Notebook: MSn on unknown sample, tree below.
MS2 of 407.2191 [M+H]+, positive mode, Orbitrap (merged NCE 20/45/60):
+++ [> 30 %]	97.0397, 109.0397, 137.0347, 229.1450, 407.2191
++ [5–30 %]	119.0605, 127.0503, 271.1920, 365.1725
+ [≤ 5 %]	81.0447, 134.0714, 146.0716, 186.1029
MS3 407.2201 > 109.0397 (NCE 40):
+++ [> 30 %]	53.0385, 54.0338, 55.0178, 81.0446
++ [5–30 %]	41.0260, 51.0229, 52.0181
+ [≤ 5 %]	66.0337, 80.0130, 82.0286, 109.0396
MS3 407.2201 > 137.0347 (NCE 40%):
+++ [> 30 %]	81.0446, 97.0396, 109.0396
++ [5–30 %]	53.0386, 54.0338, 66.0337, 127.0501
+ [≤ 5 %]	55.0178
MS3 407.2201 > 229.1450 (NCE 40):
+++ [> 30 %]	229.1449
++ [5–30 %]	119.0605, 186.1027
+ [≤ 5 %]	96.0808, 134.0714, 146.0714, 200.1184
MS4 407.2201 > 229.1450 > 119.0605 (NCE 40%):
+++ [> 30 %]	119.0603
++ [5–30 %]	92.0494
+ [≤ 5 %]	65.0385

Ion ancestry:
C22H27N6O2+ -(C17H22N4O)-> C5H5N2O+
C22H27N6O2+ -(C16H22N4)-> C6H5N2O2+
C22H27N6O2+ -(C9H10N2O2)-> C13H17N4+ -(C6H10N2)-> C7H7N2+
FORMULA	C22H26N6O2
SMILES	CC(C)n1c(N2CC3CN(C(=O)Cn4ncccc4=O)CC3C2)nc2ccccc21
